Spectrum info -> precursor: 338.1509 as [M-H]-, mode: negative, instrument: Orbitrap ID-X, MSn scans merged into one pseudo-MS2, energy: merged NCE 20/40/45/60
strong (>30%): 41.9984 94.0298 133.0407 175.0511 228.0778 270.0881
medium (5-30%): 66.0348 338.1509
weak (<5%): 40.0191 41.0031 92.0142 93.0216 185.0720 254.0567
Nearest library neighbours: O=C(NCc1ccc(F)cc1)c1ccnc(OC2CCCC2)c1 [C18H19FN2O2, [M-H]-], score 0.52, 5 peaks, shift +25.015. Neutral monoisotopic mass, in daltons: 339.1583. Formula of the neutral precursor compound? C19H21N3O3. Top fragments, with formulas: 270.0881 C14H12N3O3-; 228.0778 C12H10N3O2-; 94.0298 C5H4NO-. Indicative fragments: 41.9984 = cyanate. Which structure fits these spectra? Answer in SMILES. CC(=O)Nc1cccc(NC(=O)c2ccnc(OC3CCCC3)c2)c1.
